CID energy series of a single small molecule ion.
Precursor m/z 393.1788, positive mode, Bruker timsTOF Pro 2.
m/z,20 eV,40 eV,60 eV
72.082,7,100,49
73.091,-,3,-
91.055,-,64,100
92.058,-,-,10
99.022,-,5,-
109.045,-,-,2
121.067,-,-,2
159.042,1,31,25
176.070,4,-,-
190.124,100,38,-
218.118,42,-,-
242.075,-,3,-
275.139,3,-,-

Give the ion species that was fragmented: [M+H]+. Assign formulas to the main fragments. 218.118 C13H16NO2+; 159.042 C8H6F3+; 72.082 C4H10N+. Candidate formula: C21H23F3N2O2. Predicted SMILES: C(C)(C)C(NC(=O)Cc1ccccc1)C(=O)NCc1cccc(C(F)(F)F)c1. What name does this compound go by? 3-methyl-2-(2-phenylacetamido)-N-{[3-(trifluoromethyl)phenyl]methyl}butanamide.
